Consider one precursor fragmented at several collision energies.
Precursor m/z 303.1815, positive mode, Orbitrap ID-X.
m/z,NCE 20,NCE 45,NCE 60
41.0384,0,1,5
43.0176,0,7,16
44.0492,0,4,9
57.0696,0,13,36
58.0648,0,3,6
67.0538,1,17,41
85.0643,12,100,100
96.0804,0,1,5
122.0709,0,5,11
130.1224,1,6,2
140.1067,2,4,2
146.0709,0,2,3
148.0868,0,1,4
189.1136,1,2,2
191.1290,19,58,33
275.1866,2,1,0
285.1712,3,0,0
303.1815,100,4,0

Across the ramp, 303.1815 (C16H23N4O2+) is the base peak at the low end and 85.0643 (C5H9O+) at the high end.
ADDUCT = [M+H]+
FRAGMENTS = 191.1290 C10H15N4+, 122.0709 C6H8N3+, 85.0643 C5H9O+, 67.0538 C5H7+, 57.0696 C4H9+, 43.0176 C2H3O+
FORMULA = C16H22N4O2
SMILES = O=C(C1CCCCO1)N1CC2CN(c3ncccn3)CC2C1
